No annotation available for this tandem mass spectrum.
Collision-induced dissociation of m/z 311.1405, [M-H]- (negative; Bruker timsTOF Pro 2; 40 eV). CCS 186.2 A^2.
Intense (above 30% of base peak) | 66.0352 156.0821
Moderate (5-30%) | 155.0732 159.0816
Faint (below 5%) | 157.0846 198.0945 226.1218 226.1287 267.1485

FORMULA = C18H20N2O3
SMILES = CC(NC(=O)c1ccc(Cn2cccc2)cc1)(C(=O)O)C1CC1
